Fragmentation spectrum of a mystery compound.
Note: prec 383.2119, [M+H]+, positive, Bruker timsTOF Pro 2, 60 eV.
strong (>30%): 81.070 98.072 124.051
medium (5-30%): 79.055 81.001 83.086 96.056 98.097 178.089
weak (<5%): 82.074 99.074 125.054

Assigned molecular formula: C18H30N4O3S
List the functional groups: urea, pyrazole
Common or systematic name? 3-(1-cyclohexyl-5-methyl-1H-pyrazol-3-yl)-1-[(1R,2R)-2-methanesulfonylcyclohexyl]urea
2D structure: Cc1cc(NC(=O)NC2CCCCC2S(C)(=O)=O)nn1C1CCCCC1
